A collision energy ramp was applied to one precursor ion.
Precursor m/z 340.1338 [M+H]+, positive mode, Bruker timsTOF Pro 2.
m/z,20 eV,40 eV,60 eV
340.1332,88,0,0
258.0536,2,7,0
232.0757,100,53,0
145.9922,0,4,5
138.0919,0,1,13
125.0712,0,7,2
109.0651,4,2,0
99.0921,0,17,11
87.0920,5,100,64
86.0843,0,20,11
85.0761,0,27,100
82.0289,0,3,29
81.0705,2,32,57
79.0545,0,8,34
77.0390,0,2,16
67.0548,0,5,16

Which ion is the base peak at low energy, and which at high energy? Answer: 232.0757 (C8H14N3O3S+) and 85.0761 (C4H9N2+), respectively.
formula	C15H21N3O4S
smiles	C(=O)(CC1C=CCC1)N1CCN(S(=O)(=O)Cc2ccon2)CC1
